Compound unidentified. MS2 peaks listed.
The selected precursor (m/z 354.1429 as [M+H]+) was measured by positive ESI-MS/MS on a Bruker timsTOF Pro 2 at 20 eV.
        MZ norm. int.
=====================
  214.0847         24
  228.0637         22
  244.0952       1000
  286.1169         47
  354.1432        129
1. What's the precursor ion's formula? C17H19F3N3O2+
2. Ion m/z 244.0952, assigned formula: C12H13F3NO+
3. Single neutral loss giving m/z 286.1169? C4H4O
4. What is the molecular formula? C17H18F3N3O2
5. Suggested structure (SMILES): FC(F)(F)c1cccc(C2CN(Cc3noc(C4CC4)n3)CCO2)c1
